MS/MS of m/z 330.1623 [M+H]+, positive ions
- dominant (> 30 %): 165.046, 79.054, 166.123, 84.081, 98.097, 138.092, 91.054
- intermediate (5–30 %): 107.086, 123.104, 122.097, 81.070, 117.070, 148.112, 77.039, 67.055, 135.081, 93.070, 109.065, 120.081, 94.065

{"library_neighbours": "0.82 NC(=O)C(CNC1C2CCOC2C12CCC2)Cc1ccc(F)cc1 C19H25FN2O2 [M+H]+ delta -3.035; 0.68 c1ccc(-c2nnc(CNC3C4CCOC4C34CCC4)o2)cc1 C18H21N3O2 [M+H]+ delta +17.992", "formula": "C18H20FN3O2", "smiles": "Fc1cccc(-c2nnc(CNC3C4CCOC4C34CCC4)o2)c1", "instrument": "Bruker timsTOF Pro 2", "collision_energy": "40 eV", "ccs": "182.5"}
